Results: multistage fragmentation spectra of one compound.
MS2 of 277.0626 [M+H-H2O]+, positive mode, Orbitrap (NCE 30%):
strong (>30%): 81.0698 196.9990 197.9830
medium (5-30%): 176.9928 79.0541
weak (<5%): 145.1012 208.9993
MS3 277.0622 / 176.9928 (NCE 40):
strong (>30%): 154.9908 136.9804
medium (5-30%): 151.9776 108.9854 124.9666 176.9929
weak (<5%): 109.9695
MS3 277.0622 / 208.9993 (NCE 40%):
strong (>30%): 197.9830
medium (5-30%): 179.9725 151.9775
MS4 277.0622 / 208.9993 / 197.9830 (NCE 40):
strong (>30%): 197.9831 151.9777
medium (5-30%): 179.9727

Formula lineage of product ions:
C11H12F3N2OS+, minus C6H9F gives C5H3F2N2OS+
C11H12F3N2OS+, minus C5H8 gives C6H4F3N2OS+
Elemental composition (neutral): C11H13F3N2O2S
Top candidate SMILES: O=C(NCC1(O)CCCC1)c1ncsc1C(F)(F)F
